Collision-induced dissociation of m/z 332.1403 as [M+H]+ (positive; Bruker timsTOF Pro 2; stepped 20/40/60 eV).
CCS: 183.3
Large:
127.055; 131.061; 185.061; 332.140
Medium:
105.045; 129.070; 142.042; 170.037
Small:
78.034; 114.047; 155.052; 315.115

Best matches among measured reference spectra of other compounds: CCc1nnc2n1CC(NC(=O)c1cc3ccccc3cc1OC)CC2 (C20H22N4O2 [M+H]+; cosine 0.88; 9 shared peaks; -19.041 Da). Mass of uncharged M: 331.1321. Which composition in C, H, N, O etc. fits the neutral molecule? C20H17N3O2. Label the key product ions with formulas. 185.061 C12H9O2+; 131.061 C8H7N2+; 129.070 C10H9+; 127.055 C10H7+; 114.047 C9H6+. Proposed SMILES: COc1cc2ccccc2cc1C(=O)NCc1cn2ccccc2n1.
